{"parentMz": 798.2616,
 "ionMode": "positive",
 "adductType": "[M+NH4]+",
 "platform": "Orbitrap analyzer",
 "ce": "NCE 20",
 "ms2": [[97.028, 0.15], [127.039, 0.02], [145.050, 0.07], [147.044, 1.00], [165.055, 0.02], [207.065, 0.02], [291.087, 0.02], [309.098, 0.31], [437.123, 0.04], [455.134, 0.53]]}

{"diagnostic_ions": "147.044 = coumaroyl acylium", "formula": "C39H40O17", "rdbe": "20", "class": "Cinnamic acids and derivatives / Hydroxycinnamic acids and derivatives", "groups": "ester; phenol; alcohol; glycoside; benzene ring", "smiles": "O=C(C=Cc1ccc(O)cc1)OCC1OC(OC2(CO)OC(CO)C(OC(=O)C=Cc3ccc(O)cc3)C2O)C(OC(=O)C=Cc2ccc(O)cc2)C(O)C1O", "name": "Myricadenin A"}
